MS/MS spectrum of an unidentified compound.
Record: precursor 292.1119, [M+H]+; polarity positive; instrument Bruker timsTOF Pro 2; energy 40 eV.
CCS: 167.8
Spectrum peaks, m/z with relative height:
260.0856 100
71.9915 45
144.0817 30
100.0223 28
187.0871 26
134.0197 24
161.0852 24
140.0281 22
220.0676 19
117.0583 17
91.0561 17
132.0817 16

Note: [M+H]+ assumed; M = 292.1119 - 1.0073 = 291.1046 Da.
Filtering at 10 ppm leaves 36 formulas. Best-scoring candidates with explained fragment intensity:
C14H17N3O2S +1.6 ppm, 95%
C11H18FN3O3S -2.3 ppm, 93%
C12H22NO3PS -4.0 ppm, 92%
Assigned: C14H17N3O2S; ppm error +1.6; rings + double bonds 8.
Top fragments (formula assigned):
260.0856 C13H14N3OS+, loss of methanol (CH4O)
161.0852 C10H11NO+, loss of C4H7N2OS
144.0817 C10H10N+, loss of C4H8N2O2S
140.0281 C5H6N3S+, loss of C9H12O2
132.0817 C9H10N+, loss of C5H8N2O2S
117.0583 C8H7N+, loss of C6H11N2O2S
Possible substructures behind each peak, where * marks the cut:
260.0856 *Cc1nsc(N2CCOC(c3ccccc3)C2)n1
161.0852 *N1CCOC(c2ccccc2)C1
Conclusion: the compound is COCc1nsc(N2CCOC(c3ccccc3)C2)n1, formula C14H17N3O2S.
Stereochemistry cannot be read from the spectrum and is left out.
